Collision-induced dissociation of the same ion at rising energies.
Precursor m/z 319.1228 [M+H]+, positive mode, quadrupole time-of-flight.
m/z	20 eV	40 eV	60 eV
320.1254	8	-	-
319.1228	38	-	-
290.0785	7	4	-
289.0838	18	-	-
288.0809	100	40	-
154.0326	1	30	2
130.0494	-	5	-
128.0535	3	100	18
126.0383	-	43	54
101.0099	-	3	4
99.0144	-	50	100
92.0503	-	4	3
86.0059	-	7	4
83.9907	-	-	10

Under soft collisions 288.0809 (C14H14N3O2S+) leads; under hard collisions 99.0144 (C4H5NS+) leads.
1. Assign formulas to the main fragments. 288.0809 C14H14N3O2S+, 154.0326 C7H8NOS+, 128.0535 C6H10NS+, 126.0383 C6H8NS+, 99.0144 C4H5NS+, 83.9907 C3H2NS+
2. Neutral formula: C15H18N4O2S
3. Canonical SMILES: CCCc1ncc(C(=O)Nc2cccc(NC(=O)NC)c2)s1
